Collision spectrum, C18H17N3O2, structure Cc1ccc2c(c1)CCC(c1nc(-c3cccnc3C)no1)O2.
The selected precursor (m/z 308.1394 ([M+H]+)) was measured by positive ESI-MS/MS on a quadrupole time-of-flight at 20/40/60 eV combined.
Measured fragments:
30-100%: 188.083 [C10H10N3O+] 308.140 [C18H18N3O2+]. 5-30%: 107.061 117.046 133.065 [C9H9O+] 134.072 [C7H8N3+] 170.072 [C10H8N3+]. 0-5%: 80.050 [C5H6N+] 90.035 [C6H4N+] 105.046 132.058 [C7H6N3+] 144.057 [C8H6N3+].
